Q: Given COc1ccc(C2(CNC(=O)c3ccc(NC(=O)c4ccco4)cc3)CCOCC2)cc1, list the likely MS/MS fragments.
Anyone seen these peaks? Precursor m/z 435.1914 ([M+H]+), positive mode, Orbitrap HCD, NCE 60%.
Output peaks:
94.0284 5
95.0125 37
111.0438 2
121.0281 100
121.0645 2
144.0569 2
214.0502 25
